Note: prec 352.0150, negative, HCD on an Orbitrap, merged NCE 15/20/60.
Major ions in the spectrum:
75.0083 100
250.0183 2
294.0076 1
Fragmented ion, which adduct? [M-H]-
Give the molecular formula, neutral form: C16H13Cl2NO4
Interpreted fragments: 75.0083 C2H3O3-
Based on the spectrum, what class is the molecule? Halobenzenes
Structure, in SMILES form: O=C(O)COC(=O)Cc1ccccc1Nc1c(Cl)cccc1Cl
Identified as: Aceclofenac
